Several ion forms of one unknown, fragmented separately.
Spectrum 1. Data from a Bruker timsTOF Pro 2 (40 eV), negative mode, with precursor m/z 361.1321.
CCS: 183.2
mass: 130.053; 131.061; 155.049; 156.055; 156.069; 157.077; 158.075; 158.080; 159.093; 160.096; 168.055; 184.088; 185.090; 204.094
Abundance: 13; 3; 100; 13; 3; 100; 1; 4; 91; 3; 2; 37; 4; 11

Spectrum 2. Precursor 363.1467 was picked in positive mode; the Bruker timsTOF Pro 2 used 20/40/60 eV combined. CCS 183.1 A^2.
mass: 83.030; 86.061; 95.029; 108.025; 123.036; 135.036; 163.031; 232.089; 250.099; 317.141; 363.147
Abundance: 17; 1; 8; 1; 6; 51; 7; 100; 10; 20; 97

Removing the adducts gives 362.1394 from 361.1321 as [M-H]-, 362.1394 from 363.1467 as [M+H]+.
Formula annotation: C17H19FN4O4
Peak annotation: from the [M+H]+ precursor, 317.141 C16H18FN4O2+; 232.089 C12H11FN3O+; 95.029 C6H4F+
Compound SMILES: CCCc1nc(C(=O)N2CCOC(C(=O)O)C2)nn1-c1ccccc1F
